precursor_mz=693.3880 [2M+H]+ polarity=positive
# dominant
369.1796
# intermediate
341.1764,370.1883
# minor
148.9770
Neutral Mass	346.1893
Formula	C19H26N2O4
Precursor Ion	C38H53N4O8+
Instrument	Bruker timsTOF Pro 2
Collision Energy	20 eV
Ccs	244.3
